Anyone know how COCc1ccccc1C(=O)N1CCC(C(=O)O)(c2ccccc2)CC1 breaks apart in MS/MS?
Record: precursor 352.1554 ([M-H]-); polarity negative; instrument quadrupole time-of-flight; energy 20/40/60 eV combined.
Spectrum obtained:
132.045, 0.13
146.063, 0.32
158.060, 0.14
159.072, 0.18
308.165, 1.00
311.057, 0.05
CCS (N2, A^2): 212.2
